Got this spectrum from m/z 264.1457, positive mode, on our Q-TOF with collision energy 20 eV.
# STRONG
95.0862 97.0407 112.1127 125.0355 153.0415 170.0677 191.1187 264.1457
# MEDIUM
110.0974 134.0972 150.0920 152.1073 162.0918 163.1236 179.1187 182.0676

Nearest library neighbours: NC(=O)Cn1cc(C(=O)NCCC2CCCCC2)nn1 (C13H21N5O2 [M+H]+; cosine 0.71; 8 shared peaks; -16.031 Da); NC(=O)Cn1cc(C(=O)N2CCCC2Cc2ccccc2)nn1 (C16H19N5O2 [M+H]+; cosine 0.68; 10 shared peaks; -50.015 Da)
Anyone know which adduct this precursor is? [M+H]+
Monoisotopic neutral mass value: 263.1382
Possible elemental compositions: C12H17N5O2 (+0.8 ppm), C12H25NOS2 (+2.5 ppm), C9H18FN5O3 (-3.6 ppm), C7H17F4N5O (+5.7 ppm); 8 CHNOPSFCl formulas within 10 ppm
What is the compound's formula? C12H17N5O2
Which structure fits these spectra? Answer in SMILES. n1(CC(N)=O)cc(C(=O)NCC2(C3CC3)CC2)nn1
